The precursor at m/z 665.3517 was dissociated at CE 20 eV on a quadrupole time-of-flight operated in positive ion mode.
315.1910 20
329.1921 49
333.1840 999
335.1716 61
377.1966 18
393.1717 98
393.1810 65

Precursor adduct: [2M+H]+
What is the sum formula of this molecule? C18H24N2O4
